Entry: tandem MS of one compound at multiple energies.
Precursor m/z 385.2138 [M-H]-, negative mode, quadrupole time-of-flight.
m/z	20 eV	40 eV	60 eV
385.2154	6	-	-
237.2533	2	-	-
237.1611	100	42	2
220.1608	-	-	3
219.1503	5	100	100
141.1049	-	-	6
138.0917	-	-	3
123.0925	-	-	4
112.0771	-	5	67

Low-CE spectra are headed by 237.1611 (C13H21N2O2-); high-CE spectra are headed by 219.1503 (C13H19N2O-).
Assigned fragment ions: 237.1611 C13H21N2O2-; 219.1503 C13H19N2O-; 112.0771 C6H10NO-. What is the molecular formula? C22H30N2O4. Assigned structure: C1(C(=O)NCC(C(=O)O)c2ccccc2)CCC(NC(=O)C2CCCC2)CC1.
